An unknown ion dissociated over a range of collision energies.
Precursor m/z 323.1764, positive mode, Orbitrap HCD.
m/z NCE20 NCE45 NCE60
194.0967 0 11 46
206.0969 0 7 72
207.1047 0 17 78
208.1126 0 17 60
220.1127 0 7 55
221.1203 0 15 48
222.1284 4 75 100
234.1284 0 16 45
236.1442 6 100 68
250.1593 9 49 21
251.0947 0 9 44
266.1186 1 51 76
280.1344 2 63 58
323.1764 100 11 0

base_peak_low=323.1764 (C20H23N2O2+); base_peak_high=222.1284 (C16H16N+)
Adduct: [M+H]+
Fragments: 280.1344 C18H18NO2+; 266.1186 C17H16NO2+; 251.0947 C16H13NO2+; 250.1593 C18H20N+; 236.1442 C17H18N+; 234.1284 C17H16N+; 222.1284 C16H16N+; 221.1203 C16H15N+
Formula: C20H22N2O2
Smiles: c12c3n(c4ccccc14)C(C(=O)O)=CC1(CC)CCCN(CC2)C31
Name: Apovincaminic acid
